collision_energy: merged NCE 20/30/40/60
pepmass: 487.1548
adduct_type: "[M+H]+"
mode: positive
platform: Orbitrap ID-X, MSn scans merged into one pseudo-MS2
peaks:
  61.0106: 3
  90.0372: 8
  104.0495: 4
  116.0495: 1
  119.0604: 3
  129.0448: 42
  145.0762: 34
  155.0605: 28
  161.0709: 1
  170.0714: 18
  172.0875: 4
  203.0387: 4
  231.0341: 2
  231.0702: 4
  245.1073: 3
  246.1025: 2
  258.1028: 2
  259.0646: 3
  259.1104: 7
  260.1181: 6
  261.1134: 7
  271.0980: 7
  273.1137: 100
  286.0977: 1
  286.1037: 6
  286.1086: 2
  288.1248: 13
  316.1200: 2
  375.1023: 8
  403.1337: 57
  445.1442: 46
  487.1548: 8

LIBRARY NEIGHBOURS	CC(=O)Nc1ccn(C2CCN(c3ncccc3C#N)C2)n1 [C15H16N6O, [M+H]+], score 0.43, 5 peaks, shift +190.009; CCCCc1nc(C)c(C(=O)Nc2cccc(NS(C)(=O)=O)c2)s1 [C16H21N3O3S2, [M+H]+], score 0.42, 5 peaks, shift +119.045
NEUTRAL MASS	486.1474
CANDIDATE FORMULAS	C25H27F5S2 (+0.2 ppm), C25H22N6O3S (+0.2 ppm), C24H23F5O5 (+2.0 ppm); 203 CHNOPSFCl formulas within 5 ppm
FORMULA	C25H22N6O3S
PRECURSOR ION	C25H23N6O3S+
FRAGMENTS	445.1442 C23H21N6O2S+; 403.1337 C21H19N6OS+; 375.1023 C19H15N6OS+; 260.1181 C17H14N3+; 231.0702 C11H11N4S+; 155.0605 C10H7N2+; 145.0762 C9H9N2+; 104.0495 C7H6N+
RDBE	18
SMILES	CCSc1nnc2c(n1)OC(c1cn(C(C)=O)nc1-c1ccccc1)N(C(C)=O)c1ccccc1-2
